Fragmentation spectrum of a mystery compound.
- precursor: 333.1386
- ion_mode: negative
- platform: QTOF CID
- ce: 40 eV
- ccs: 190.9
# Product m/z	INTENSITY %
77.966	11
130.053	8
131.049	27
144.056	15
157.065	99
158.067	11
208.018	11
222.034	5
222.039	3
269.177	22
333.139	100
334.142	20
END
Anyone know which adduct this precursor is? [M-H]-
If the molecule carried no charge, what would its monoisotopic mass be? 334.1463
Which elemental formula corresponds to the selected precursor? C16H21N4O2S-
m/z 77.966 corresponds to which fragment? NO2S-
Neutral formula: C16H22N4O2S
What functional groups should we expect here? tertiary amine; aniline nitrogen; nitrile; sulfonamide; benzene ring; piperidine; pyrrolidine
What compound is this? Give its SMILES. N#Cc1cc(S(N)(=O)=O)ccc1N1CCC(N2CCCC2)CC1
